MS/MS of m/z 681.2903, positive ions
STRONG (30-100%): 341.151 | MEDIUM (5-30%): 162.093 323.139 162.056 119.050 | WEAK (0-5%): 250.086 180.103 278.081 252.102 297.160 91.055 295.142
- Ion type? [2M+H]+
- Chemical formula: C19H20N2O4
- Suggested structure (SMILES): CN(C)C(=O)c1cccc(COC(=O)c2cc3c([nH]c2=O)CCC3)c1
- MS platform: Bruker timsTOF Pro 2
- Energy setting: 20/40/60 eV combined
- Collision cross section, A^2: 258.9
